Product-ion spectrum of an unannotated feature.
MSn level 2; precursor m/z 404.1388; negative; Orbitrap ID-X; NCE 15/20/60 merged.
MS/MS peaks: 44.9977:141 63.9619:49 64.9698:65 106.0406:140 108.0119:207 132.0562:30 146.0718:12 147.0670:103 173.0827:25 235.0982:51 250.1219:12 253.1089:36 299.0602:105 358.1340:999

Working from [M+HCOO]-: M = 404.1388 - 44.9982 = 359.1406 Da.
The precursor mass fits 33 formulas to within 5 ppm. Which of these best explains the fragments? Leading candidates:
C17H21N5O2S -2.8 ppm, 100%
C15H15F2N9 -3.5 ppm, 94%
C17H18F5N3 -4.2 ppm, 89%
Result: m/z 64.9698 explained (HO2S-, C17H21N5O2S); not explained (C15H15F2N9).
Selected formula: C17H21N5O2S (error -2.8 ppm, RDBE 10).
Peak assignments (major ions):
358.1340 C17H20N5O2S-, loss of formic acid from the adduct (CH2O2)
299.0602 C14H11N4O2S-, loss of C4H11NO2
147.0670 C7H7N4-, loss of C11H15NO4S
108.0119 C2H6NO2S-, loss of C16H16N4O2
64.9698 HO2S-, loss of C18H21N5O2
Suggested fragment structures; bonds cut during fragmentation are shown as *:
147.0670 *Nc1nccn2nc(C)cc12
108.0119 *S(=O)(=O)N(C)C
ID: Cc1cc2c(NC(C)c3cccc(S(=O)(=O)N(C)C)c3)nccn2n1  FORMULA: C17H21N5O2S
